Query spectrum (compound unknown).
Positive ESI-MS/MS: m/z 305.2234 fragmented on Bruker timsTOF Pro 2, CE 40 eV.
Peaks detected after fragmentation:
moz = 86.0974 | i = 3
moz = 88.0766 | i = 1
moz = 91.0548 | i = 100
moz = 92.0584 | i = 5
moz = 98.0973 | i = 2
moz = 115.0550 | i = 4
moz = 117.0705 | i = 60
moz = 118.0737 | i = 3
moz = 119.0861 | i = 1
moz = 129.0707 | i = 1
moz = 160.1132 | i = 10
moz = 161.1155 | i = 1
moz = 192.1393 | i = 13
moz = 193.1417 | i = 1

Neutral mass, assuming [M+H]+: 305.2234 - 1.0073 = 304.2161 Da.
Tolerance 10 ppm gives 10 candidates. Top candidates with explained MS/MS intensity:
C18H28N2O2 +3.4 ppm, 97%
C13H29ClN6 +6.2 ppm, 9%
C11H25FN8O +8.5 ppm, 10%
C23H28 -9.8 ppm, 80%
Result: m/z 192.1393 explained (C12H18NO+, C18H28N2O2); not explained (C23H28).
Preferred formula C18H28N2O2 -- +3.4 ppm, RDBE 6, strongest fragment support.
Product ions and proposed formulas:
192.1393 C12H18NO+, loss of C6H11NO
160.1132 C11H14N+, loss of C7H15NO2
117.0705 C9H9+, loss of C9H20N2O2
115.0550 C9H7+, loss of C9H22N2O2
91.0548 C7H7+, loss of C11H22N2O2; benzyl/tropylium
Likely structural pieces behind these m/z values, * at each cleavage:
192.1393 *CN(C)C(COC)Cc1ccccc1
160.1132 *CC(Cc1ccccc1)N(C)C*
117.0705 *CC(*)Cc1ccccc1
115.0550 *CC(*)Cc1ccccc1
Conclusion: N-cyclopentyl-2-[(1-methoxy-3-phenylpropan-2-yl)(methyl)amino]acetamide, C18H28N2O2, CN(CC(=O)NC1CCCC1)C(COC)Cc1ccccc1.
